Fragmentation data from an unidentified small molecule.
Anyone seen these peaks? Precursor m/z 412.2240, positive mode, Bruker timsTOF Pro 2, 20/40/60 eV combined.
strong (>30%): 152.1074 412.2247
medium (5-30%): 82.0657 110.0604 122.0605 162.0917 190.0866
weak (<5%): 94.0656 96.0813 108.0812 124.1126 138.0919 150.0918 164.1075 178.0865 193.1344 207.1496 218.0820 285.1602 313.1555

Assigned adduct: [M+H]+. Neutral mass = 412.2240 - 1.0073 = 411.2167 Da.
Exam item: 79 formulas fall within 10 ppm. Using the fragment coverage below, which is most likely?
C20H30FN3O5 -0.5 ppm, 96%
C16H29N9O2S +0.6 ppm, 96%
C23H29N3O4 +2.2 ppm, 100%
C18H30ClN7O2 +4.3 ppm, 100%
C17H30N7O3P +4.7 ppm, 100%
Result: C23H29N3O4 (+2.2 ppm, RDBE 11). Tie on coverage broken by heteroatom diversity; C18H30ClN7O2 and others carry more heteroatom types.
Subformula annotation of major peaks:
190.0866 C11H12NO2+, loss of C12H18N2O2
162.0917 C10H12NO+, loss of C13H18N2O3
152.1074 C9H14NO+, loss of C14H16N2O3
122.0605 C7H8NO+, loss of C16H22N2O3
110.0604 C6H8NO+, loss of C17H22N2O3
Verdict: 1-cyclopropyl-6-{2-[3-(2-oxopyrrolidin-1-yl)phenoxy]acetyl}-decahydro-1,6-naphthyridin-2-one, formula C23H29N3O4, SMILES O=C(COc1cccc(N2CCCC2=O)c1)N1CCC2C(CCC(=O)N2C2CC2)C1.
